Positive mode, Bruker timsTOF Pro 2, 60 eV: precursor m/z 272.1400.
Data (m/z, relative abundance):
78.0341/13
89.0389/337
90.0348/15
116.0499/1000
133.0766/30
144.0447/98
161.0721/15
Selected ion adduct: [M+H]+
Which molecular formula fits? C15H17N3O2
Rings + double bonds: 9
Structure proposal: CC1CN(C(=O)c2ccc3cc[nH]c3c2)CC1C(N)=O
